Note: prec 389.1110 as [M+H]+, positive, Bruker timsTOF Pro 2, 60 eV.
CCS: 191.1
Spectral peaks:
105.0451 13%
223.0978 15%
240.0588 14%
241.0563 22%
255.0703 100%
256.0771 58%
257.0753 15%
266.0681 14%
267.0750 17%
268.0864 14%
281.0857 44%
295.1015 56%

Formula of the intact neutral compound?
C18H20N4O2S2
Exercise: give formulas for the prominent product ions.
295.1015 C16H15N4S+; 281.0857 C15H13N4S+; 255.0703 C13H11N4S+; 240.0588 C13H10N3S+
Q: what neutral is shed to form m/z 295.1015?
C2H6O2S
Which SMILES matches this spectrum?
C(C)S(=O)(=O)C1CN(c2nc(-c3cccnc3)nc3sc(C)c(C)c23)C1
Which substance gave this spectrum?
3-{4-[3-(ethanesulfonyl)azetidin-1-yl]-5,6-dimethylthieno[2,3-d]pyrimidin-2-yl}pyridine
